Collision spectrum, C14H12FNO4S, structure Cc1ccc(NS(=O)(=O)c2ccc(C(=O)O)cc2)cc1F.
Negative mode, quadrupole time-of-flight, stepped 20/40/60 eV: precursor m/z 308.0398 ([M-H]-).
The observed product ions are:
S (above 30% of base peak): 308.040 [C14H11FNO4S-],200.089
M (5-30%): 124.057 [C7H7FN-],244.078,198.073,93.035,123.049
W (below 5%): 180.082,92.052,179.074
Ion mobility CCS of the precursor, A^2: 167.7
